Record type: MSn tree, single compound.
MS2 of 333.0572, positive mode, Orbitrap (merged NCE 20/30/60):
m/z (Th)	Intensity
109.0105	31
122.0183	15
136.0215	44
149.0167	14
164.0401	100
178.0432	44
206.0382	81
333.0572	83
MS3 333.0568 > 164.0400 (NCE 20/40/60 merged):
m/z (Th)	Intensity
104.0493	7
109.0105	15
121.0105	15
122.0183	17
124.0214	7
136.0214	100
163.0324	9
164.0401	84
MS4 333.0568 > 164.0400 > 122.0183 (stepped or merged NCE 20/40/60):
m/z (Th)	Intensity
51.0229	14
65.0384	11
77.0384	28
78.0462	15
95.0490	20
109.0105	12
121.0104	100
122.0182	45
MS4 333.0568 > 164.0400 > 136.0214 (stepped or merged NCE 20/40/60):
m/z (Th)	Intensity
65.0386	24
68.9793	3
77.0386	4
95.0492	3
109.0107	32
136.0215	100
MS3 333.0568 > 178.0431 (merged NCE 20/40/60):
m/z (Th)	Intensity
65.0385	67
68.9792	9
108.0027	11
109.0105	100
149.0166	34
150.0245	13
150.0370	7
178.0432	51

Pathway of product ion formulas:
C15H14ClN4OS+ -(C7H6ClN2O)-> C8H8N2S+ -(CH2N2)-> C7H6S+
C15H14ClN4OS+ -(C7H6ClN2O)-> C8H8N2S+ -(CH2N)-> C7H6NS+
C15H14ClN4OS+ -(C7H6ClNO)-> C8H8N3S+
By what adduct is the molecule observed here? [M+H]+
Suggest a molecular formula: C15H13ClN4OS
Propose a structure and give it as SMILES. Cn1c(=NNC(=O)Nc2ccc(Cl)cc2)sc2ccccc21
